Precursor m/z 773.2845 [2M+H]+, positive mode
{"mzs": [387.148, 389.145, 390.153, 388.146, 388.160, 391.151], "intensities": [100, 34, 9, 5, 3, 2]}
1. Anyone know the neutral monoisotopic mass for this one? 386.1397
2. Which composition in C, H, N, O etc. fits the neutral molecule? C21H23ClN2O3
3. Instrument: Bruker timsTOF Pro 2
4. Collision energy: 20 eV
5. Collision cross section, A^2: 268.6
